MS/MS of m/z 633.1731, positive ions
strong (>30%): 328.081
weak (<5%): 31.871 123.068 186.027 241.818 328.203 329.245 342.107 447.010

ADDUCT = [2M+Na]+
FORMULA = C16H11N5O2
SMILES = c1cccc2nc(C(=O)Nc3nnc(-c4ccco4)[nH]3)ccc12
INSTRUMENT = Bruker timsTOF Pro 2
COLLISION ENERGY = 20 eV
CCS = 252.1
